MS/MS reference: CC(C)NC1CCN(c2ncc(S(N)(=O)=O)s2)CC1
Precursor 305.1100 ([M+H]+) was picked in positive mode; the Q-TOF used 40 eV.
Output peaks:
moderate, 5 to 30%: 246.0372 [C8H12N3O2S2+] 218.0059 [C6H8N3O2S2+]
major, over 30%: 191.9903 [C4H6N3O2S2+]
